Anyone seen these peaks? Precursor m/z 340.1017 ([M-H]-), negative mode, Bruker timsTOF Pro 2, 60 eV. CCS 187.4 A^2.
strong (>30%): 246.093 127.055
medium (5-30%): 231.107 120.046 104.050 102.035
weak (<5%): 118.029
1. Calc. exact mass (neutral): 341.1086
2. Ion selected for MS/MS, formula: C19H18NO3S-
3. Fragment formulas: 127.055 C10H7-, 104.050 C7H6N-, 102.035 C7H4N-
4. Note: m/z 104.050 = C7H6N-
5. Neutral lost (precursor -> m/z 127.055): C9H11NO3S
6. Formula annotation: C19H19NO3S
7. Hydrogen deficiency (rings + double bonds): 11
8. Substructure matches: alcohol, aniline nitrogen, benzene ring
9. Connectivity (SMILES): O=S(=O)(CCO)c1ccc(NCc2ccc3ccccc3c2)cc1
